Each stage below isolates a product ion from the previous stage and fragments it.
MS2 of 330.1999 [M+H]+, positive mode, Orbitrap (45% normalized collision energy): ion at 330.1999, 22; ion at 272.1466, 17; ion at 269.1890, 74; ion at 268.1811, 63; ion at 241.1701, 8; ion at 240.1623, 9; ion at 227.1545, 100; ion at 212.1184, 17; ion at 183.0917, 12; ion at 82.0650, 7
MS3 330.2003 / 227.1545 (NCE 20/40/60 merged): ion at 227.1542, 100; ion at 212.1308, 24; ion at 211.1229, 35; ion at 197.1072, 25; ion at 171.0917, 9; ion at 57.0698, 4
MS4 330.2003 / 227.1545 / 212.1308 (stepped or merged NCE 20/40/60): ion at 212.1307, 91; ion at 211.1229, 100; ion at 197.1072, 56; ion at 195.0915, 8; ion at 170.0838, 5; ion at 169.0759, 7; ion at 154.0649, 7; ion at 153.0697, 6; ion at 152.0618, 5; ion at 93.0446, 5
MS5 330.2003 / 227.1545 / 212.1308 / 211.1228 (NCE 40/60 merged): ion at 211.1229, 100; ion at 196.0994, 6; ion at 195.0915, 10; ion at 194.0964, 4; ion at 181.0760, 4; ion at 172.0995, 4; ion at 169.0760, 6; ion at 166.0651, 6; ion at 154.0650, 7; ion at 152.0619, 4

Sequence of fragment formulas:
C19H28N3S+, minus C4H9NS gives C15H19N2+, minus CH3 gives C14H16N2+, minus H gives C14H15N2+
1. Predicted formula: C19H27N3S
2. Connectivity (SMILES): CCSC1=NC2(CCNCC2)N=C1c1ccc(C(C)(C)C)cc1
